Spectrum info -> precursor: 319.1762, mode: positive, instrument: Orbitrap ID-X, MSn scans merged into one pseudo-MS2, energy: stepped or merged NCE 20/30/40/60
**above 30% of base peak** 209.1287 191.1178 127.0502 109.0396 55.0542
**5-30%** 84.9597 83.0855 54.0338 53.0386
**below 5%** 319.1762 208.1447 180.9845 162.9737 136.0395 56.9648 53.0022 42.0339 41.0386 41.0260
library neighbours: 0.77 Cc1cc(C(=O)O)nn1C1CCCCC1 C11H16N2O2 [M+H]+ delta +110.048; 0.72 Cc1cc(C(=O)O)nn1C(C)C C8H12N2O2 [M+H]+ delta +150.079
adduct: [M+H]+
candidate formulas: C16H22N4O3 (-0.8 ppm), C10H23N8O2P (+2.4 ppm), C11H25F3N4OS (-3.8 ppm), C16H25ClF2N2 (+4.7 ppm); 15 CHNOPSFCl formulas within 5 ppm
formula: C16H22N4O3
precursor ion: C16H23N4O3+
fragments: 191.1178 C11H15N2O+, 127.0502 C5H7N2O2+, 109.0396 C5H5N2O+, 83.0855 C6H11+, 55.0542 C4H7+, 54.0338 C3H4N+, 53.0386 C4H5+, 53.0022 C3HO+
smiles: Cc1cc(C(=O)NC2CCC(=O)NC2=O)nn1C1CCCCC1
